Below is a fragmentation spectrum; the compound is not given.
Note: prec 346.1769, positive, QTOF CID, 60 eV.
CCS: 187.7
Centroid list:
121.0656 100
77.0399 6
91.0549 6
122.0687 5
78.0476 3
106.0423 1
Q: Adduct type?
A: [M+H]+
Q: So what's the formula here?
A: C18H23N3O4
Q: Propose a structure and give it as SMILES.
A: COc1ccc(Cn2cc(C(=O)N3CC(OC)CC3CO)cn2)cc1
Q: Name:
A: [(2S,4S)-4-methoxy-1-{1-[(4-methoxyphenyl)methyl]-1H-pyrazole-4-carbonyl}pyrrolidin-2-yl]methanol
